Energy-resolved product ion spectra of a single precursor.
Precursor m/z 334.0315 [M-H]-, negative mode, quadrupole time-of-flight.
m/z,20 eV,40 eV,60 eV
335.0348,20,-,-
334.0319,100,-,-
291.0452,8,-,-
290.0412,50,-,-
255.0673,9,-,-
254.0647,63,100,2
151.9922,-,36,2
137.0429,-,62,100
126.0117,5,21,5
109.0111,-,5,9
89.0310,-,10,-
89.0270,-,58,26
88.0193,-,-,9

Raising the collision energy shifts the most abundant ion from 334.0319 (C16H13ClNO3S-) to 137.0429 (C8H9S-).
Dominant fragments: 290.0412 C15H13ClNOS-; 254.0647 C15H12NOS-; 151.9922 C7H3ClNO-; 137.0429 C8H9S-; 126.0117 C6H5ClN-; 89.0270 C6H3N-
Formula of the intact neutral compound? C16H14ClNO3S
Which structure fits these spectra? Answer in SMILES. O=C(O)c1ccc(Cl)c(NC(=O)c2cc3c(s2)CCCC3)c1
Identify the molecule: 4-chloro-3-(4,5,6,7-tetrahydro-1-benzothiophene-2-amido)benzoic acid
